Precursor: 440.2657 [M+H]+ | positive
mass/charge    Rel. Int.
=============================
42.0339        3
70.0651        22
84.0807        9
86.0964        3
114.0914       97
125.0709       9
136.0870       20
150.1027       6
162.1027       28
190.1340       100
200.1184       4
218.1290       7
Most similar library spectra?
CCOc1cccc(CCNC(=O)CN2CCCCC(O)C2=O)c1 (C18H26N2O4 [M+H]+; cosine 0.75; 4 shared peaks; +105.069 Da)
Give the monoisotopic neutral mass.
439.2583
What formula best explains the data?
C24H33N5O3
Unsaturation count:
11
Putative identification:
EiM08-38574
Proposed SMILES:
C1CC(C(=O)Nc2ccccc2OCCN2CCOCC2)CN(c2nc(C)cc(C)n2)C1
Instrument:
Orbitrap ID-X
Collision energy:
NCE 60
